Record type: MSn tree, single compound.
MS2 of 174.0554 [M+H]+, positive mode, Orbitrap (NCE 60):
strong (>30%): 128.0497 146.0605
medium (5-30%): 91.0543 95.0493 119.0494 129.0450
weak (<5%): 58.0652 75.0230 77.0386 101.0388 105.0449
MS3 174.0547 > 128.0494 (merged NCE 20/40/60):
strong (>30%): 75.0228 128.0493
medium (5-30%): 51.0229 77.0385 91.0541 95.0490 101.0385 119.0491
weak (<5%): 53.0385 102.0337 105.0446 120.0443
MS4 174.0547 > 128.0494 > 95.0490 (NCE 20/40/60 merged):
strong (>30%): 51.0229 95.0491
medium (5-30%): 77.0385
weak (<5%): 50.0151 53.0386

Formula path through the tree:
C10H8NO2+ -(CH2O2)-> C9H6N+
formula: C10H7NO2
smiles: O=C(O)c1ccc2ccccc2n1
name: Quinoline-2-carboxylic acid
